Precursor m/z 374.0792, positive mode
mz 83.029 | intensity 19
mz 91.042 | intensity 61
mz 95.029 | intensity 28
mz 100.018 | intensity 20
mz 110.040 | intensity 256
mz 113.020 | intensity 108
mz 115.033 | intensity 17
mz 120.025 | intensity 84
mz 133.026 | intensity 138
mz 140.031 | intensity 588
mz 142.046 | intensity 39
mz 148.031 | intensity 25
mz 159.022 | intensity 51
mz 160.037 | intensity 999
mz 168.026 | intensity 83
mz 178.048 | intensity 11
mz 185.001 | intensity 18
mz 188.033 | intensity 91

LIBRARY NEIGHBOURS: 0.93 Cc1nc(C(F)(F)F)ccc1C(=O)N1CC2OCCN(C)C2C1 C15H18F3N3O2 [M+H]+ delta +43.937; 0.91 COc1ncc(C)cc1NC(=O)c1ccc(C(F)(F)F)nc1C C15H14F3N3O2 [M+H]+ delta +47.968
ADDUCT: [M+H]+
CANDIDATE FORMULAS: C8H20ClF3N5O2PS (+0.9 ppm), C15H14F3N3O3S (+3.0 ppm), C23H13F2NS (-4.7 ppm), C12H18F2NO8P (-5.1 ppm), C16H15F3NO4P (+7.6 ppm); 145 CHNOPSFCl formulas within 10 ppm
FORMULA: C15H14F3N3O3S
FRAGMENTS: 188.033 C8H5F3NO+; 168.026 C8H4F2NO+; 160.037 C7H5F3N+; 140.031 C7H4F2N+; 120.025 C7H3FN+
GROUPS: ester; amide; pyridine; thiazole; trifluoromethyl
SMILES: CCOC(=O)c1sc(NC(=O)c2ccc(C(F)(F)F)nc2C)nc1C
INSTRUMENT: Bruker timsTOF Pro 2
COLLISION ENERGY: 60 eV
CCS: 188.7
